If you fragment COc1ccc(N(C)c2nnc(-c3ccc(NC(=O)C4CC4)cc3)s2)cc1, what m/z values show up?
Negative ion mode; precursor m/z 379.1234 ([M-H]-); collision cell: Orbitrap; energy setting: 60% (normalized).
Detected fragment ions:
x = 57.975 | ab = 984; x = 117.045 | ab = 380; x = 132.032 | ab = 432; x = 147.056 | ab = 119; x = 185.071 | ab = 1000; x = 291.088 | ab = 189; x = 296.073 | ab = 121; x = 323.060 | ab = 458
